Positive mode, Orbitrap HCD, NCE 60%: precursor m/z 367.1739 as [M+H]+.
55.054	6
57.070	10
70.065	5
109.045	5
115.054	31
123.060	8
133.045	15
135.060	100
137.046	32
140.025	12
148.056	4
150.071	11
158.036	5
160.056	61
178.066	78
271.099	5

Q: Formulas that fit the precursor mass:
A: C18H21F3N4O (-0.3 ppm), C16H26N6S2 (+1.6 ppm), C14H28FN4O2PS (+3.2 ppm), C15H31ClN4S2 (-3.4 ppm); 32 CHNOPSFCl formulas within 5 ppm
Q: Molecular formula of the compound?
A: C18H21F3N4O
Q: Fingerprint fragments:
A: 109.045 = fluorobenzyl; 57.070 = butyl cation
Q: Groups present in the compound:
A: urea, benzene ring, pyrazole, aryl fluoride
Q: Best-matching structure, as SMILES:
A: CC(C)Cn1ncc(NC(=O)N2CCc3cc(F)ccc3C2)c1C(F)F
